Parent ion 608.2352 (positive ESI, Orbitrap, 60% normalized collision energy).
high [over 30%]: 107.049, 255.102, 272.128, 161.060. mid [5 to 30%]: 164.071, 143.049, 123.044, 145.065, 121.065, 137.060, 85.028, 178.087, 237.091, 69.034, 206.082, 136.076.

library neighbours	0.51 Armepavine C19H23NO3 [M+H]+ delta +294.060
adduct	[M+H]+
neutral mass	607.2265
formula	C29H37NO13
fragments	272.128 C16H18NO3+; 255.102 C16H15O3+; 164.071 C9H10NO2+; 161.060 C10H9O2+; 145.065 C10H9O+; 143.049 C10H7O+; 123.044 C7H7O2+; 107.049 C7H7O+
class	Benzylisoquinolines
groups	amide; phenol; alcohol; glycoside; benzene ring
smiles	c1cc2c(c(OC3OC(COC4OCC(O)(CO)C4O)C(O)C(O)C3O)c1O)C(Cc1ccc(O)cc1)N(C(C)=O)CC2
